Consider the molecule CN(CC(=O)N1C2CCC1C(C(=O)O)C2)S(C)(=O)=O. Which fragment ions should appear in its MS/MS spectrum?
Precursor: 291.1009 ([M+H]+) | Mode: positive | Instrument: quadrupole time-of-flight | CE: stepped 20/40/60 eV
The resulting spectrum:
m/z	intensity	annotation
122.0275	100	C3H8NO2S+
124.0763	14	C7H10NO+
127.0632	11	C6H9NO2+
142.0867	12	C7H12NO2+
194.1055	15	C10H14N2O2+
248.0594	11	C9H14NO5S+
273.0908	21	C11H17N2O4S+
291.1016	45	C11H19N2O5S+
CCS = 160.0
